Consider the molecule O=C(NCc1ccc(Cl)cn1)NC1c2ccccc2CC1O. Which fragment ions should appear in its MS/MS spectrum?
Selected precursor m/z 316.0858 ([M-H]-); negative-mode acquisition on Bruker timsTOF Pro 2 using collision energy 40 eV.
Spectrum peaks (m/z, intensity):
dominant (30-100%): 130.0661 [C9H8N-]
intermediate (5-30%): 167.0017 [C7H4ClN2O-] / 148.0777 [C9H10NO-] / 146.0582 / 111.9960 [C5H3ClN-] / 105.0487
